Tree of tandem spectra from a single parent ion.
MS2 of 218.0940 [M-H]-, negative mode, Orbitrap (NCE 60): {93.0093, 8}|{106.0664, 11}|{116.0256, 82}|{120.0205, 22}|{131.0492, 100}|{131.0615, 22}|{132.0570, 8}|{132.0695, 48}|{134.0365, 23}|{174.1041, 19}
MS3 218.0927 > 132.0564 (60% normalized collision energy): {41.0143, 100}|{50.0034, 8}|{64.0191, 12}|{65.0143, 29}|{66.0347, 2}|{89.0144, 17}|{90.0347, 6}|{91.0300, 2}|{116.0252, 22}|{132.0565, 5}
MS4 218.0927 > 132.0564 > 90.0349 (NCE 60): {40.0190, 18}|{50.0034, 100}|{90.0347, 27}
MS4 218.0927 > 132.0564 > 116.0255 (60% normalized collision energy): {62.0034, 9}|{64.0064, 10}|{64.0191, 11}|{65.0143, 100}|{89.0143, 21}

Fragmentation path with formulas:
C11H12N3O2- -(C4H6O2)-> C7H6N3- -(CH2N2)-> C6H4N-
C11H12N3O2- -(C4H6O2)-> C7H6N3- -(CH4)-> C6H2N3-
Question: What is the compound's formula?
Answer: C11H13N3O2
Question: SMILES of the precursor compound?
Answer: Cc1cc(C(=O)O)c2cnn(C(C)C)c2n1
